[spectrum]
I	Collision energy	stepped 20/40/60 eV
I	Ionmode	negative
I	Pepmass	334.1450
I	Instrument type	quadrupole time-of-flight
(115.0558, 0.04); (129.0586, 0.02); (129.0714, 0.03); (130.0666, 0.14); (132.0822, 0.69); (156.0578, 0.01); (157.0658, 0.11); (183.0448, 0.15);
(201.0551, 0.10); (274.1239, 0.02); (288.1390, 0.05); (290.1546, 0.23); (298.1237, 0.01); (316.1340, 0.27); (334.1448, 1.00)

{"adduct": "[M-H]-", "formula": "C21H21NO3", "precursor_ion": "C21H20NO3-", "fragments": "316.1340 C21H18NO2-; 290.1546 C20H20NO-; 288.1390 C20H18NO-; 201.0551 C12H9O3-; 183.0448 C12H7O2-; 157.0658 C11H9O-; 132.0822 C9H10N-; 130.0666 C9H8N-", "neutral_losses": "H2O (water) to 316.1340; CO2 (carbon dioxide) to 290.1546; CH2O2 (formic acid (or H2O + CO)) to 288.1390", "smiles": "O=C(CC1(C(=O)O)Cc2ccccc2C1)Nc1ccc2c(c1)CCC2"}
